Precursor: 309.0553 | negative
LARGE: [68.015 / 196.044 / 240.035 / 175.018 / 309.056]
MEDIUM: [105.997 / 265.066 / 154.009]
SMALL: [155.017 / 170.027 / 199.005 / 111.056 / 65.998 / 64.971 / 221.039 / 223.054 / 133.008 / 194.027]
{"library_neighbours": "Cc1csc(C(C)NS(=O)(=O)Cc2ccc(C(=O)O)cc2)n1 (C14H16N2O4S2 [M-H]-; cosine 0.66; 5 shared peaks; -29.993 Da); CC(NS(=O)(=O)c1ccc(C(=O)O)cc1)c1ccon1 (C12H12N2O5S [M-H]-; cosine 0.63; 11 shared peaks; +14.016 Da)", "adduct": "[M-H]-", "neutral_mass": "310.0623", "formula": "C13H14N2O5S", "fragments": "240.035 C10H10NO4S-; 196.044 C9H10NO2S-; 68.015 C3H2NO-", "smiles": "c1(C(C)NS(=O)(=O)c2ccc(C)c(C(=O)O)c2)ccon1", "instrument": "Bruker timsTOF Pro 2", "collision_energy": "stepped 20/40/60 eV", "ccs": "164.7"}
